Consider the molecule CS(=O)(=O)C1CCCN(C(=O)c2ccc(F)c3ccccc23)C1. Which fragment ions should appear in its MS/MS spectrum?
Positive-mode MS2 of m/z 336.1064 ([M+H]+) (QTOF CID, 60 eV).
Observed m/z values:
145.045/100% "C10H6F+"
173.040/28% "C11H6FO+"
125.040/9%
166.021/6%
130.075/3%
90.045/3%
128.050/3%
CCS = 170.7
